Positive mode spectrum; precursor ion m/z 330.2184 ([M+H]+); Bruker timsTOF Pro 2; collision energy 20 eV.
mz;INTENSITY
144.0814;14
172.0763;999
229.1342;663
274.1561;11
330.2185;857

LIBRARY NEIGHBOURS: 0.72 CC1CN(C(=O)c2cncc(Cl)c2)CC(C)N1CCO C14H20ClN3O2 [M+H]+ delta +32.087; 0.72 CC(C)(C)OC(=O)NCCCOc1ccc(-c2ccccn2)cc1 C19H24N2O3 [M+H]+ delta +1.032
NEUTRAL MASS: 329.2103
FORMULA: C19H27N3O2
PRECURSOR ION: C19H28N3O2+
SMILES: CC(C(=O)NC(C)(C)C)N(C)Cc1cc2ccccc2n(C)c1=O
